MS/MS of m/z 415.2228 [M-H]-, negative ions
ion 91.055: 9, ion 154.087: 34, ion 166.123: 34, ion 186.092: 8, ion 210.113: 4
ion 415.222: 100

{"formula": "C23H32N2O5", "fragments": "166.123 C10H16NO-, 154.087 C8H12NO2-, 91.055 C7H7-", "class": "Organic acids and derivatives > Carboxylic acids and derivatives > Amino acids, peptides, and analogues", "smiles": "CCOC(=O)C(CCc1ccccc1)NC(C)C(=O)N1C(C(=O)O)CC2CCCC21", "name": "Ramipril (Altace)", "instrument": "Orbitrap ID-X", "collision_energy": "NCE 20/30/60 merged"}
